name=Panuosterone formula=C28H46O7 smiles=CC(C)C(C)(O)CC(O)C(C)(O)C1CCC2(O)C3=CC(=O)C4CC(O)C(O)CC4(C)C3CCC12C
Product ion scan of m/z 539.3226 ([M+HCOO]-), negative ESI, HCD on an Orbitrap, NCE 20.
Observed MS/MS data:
#mass/charge,I(rel)
87.0448,100
493.3151,98
319.1902,35
44.9979,33
539.3226,26
